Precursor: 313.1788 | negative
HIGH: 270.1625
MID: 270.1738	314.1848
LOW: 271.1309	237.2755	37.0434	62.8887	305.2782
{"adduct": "[M-H]-", "formula": "C16H22N6O", "smiles": "C1(C)CC(C)CC(NC(=O)c2cccc(-n3nnnc3N)c2)C1", "instrument": "Bruker timsTOF Pro 2", "collision_energy": "20 eV", "ccs": "188.6"}
